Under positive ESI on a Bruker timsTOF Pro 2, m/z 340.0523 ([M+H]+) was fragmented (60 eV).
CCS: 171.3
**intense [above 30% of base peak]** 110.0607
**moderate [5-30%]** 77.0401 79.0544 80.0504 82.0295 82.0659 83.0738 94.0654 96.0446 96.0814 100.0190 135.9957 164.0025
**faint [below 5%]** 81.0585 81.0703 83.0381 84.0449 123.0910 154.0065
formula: C14H14ClN3O3S
precursor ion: C14H15ClN3O3S+
fragments: 110.0607 C6H8NO+, 96.0814 C6H10N+, 83.0738 C5H9N+, 82.0659 C5H8N+, 79.0544 C6H7+
diagnostic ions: 77.0401 = phenyl
smiles: N#Cc1c(Cl)cccc1S(=O)(=O)N1CCCC2C(=O)NCC21
